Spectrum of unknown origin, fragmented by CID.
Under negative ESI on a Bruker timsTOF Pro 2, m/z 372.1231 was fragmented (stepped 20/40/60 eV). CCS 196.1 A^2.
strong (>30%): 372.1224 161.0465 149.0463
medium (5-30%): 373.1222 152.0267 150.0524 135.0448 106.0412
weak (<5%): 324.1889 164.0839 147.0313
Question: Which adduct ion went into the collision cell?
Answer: [M-H]-
Question: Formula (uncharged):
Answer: C18H20ClN5O2
Question: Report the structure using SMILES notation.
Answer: Cc1noc2ncnc(NCC(c3cccc(Cl)c3)N3CCOCC3)c12
